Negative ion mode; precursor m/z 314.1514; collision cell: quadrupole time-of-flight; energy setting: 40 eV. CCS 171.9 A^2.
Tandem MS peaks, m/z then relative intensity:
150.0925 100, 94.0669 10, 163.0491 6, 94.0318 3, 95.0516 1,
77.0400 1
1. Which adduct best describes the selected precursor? [M-H]-
2. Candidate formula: C17H21N3O3
3. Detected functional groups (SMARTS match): amide, pyridine
4. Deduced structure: C1CC(C)(C)Cc2c(C(=O)NCc3cc(C)[nH]c(=O)c3)noc21
